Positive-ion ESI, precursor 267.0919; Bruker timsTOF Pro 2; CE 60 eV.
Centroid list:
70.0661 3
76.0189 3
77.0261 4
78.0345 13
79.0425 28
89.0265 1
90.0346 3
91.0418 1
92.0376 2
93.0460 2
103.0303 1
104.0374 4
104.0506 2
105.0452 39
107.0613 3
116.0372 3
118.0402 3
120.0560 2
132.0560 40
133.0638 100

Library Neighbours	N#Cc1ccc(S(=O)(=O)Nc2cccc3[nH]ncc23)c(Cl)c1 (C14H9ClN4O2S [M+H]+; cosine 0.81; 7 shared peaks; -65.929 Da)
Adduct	[M+H]+
Neutral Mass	266.0837
Candidate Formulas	C11H14N4O2S (+3.3 ppm), C8H12F2N4O4 (+7.4 ppm), C10H18O6S (+8.3 ppm), C8H18N4O2S2 (-9.4 ppm); 26 CHNOPSFCl formulas within 10 ppm
Formula	C11H14N4O2S
Fragments	132.0560 C7H6N3+; 116.0372 C7H4N2+
Name	1-methyl-N-(1-methylcyclopropyl)-1H-pyrazolo[3,4-b]pyridine-5-sulfonamide
Smiles	Cn1ncc2cc(S(=O)(=O)NC3(C)CC3)cnc21
